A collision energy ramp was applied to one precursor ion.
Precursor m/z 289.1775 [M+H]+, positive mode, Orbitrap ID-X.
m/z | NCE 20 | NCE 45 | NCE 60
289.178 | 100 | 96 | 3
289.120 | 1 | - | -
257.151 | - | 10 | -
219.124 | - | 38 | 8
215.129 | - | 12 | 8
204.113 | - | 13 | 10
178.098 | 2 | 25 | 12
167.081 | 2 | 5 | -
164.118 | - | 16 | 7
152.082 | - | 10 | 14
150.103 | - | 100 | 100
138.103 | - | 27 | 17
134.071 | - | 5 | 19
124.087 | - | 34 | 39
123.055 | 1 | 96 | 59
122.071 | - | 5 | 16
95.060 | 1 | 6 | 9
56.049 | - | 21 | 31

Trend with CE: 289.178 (C14H21N6O+) dominant early, 150.103 (C8H12N3+) dominant late.
Base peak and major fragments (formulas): 257.151 C13H17N6+; 204.113 C11H14N3O+; 178.098 C9H12N3O+; 164.118 C9H14N3+; 152.082 C7H10N3O+; 150.103 C8H12N3+; 138.103 C7H12N3+; 134.071 C7H8N3+
Chemical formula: C14H20N6O
Candidate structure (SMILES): COc1nc(C)cc(N2CCC(c3nncn3C)CC2)n1
